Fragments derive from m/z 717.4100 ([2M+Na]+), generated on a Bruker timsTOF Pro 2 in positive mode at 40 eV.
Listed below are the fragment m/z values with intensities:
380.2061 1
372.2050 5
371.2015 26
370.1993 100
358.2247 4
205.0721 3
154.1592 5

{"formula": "C20H29NO4", "smiles": "CCOc1ccc(C(=O)N2CCCC2C2CCCCC2O)cc1OC"}
